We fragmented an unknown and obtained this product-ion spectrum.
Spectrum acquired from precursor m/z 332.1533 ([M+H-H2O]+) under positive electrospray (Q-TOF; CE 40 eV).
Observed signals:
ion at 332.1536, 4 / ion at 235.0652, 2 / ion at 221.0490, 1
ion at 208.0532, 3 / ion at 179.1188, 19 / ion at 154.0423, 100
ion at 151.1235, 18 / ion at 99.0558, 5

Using [M+H-H2O]+, the arithmetic 332.1533 + 17.0033 gives 349.1566 Da for M.
52 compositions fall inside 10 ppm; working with C18H24ClN3O2 (+2.5 ppm; RDBE 8).
The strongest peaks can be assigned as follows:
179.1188 C10H15N2O+, loss of C8H8ClN
154.0423 C8H9ClN+, loss of C10H14N2O
151.1235 C9H15N2+, loss of C9H8ClNO
99.0558 C4H7N2O+, loss of C14H16ClN
Annotation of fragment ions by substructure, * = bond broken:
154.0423 *C(c1cccc(Cl)c1)N(*)C
Verdict: CN1C(=O)CC(C(=O)NC2CCCC2CN)C1c1cccc(Cl)c1 (formula C18H24ClN3O2).
